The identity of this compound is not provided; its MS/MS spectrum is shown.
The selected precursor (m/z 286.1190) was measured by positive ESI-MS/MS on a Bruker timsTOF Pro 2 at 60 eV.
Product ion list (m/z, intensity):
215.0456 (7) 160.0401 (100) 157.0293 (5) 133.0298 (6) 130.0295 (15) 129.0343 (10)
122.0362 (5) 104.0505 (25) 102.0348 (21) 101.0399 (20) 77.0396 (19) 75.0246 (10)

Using [M+H]+, the arithmetic 286.1190 - 1.0073 gives 285.1117 Da for M.
30 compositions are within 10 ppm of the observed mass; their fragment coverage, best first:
C15H15N3O3 +1.3 ppm, 100%
C9H16N7O2P +5.0 ppm, 100%
C8H12FN9O2 +6.8 ppm, 100%
C13H14F3N3O +9.9 ppm, 100%
C8H15N9OS -1.1 ppm, 97%
Result: C15H15N3O3 (+1.3 ppm, RDBE 10). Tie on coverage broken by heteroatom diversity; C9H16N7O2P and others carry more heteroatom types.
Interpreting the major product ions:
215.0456 C11H7N2O3+, loss of pyrrolidine (C4H9N)
122.0362 C5H4N3O+, loss of C10H12O2
77.0396 C6H5+, loss of C9H11N3O3; phenyl
75.0246 C6H3+, loss of C9H13N3O3
Q: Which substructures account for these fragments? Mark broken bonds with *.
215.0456 *C(=O)c1cc(-c2ccc3c(c2)OCO3)n[nH]1
Compound: N1(C(=O)c2cc(-c3ccc4c(c3)OCO4)n[nH]2)CCCC1; Formula: C15H15N3O3
